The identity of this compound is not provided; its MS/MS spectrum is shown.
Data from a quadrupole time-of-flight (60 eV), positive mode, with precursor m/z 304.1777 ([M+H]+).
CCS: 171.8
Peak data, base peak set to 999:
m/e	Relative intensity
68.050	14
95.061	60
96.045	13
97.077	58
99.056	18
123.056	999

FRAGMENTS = 123.056 C6H7N2O+; 97.077 C5H9N2+; 95.061 C5H7N2+
FORMULA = C15H21N5O2
RDBE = 8
SMILES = Cc1nnc(CC2CCC(NC(=O)c3c(C)cnn3C)C2)o1
